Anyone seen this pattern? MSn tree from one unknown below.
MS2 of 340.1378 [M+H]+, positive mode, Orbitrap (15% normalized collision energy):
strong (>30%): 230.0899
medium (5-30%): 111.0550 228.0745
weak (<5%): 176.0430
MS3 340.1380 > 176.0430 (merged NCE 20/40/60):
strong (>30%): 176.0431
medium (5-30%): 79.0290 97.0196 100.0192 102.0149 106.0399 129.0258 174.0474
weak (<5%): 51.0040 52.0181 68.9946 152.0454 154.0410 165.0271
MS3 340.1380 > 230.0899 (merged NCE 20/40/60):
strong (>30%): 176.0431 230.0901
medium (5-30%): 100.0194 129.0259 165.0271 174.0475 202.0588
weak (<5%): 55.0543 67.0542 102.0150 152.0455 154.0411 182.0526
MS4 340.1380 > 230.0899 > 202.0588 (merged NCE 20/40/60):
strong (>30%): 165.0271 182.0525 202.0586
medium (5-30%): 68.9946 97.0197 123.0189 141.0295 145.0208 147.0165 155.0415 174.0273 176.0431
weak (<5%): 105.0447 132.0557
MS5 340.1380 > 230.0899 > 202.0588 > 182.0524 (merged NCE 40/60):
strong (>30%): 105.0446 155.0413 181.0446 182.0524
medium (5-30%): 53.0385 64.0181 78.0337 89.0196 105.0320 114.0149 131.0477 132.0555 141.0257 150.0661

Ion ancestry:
C15H17F3N5O+ -(C9H12N2O)-> C6H5F3N3+
C15H17F3N5O+ -(C5H6N2O)-> C10H11F3N3+ -(C2H4)-> C8H7F3N3+ -(FH)-> C8H6F2N3+
Formula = C15H16F3N5O
Smiles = c1nc(OC2CCN(c3nccc(C(F)(F)F)n3)CC2)ncc1C
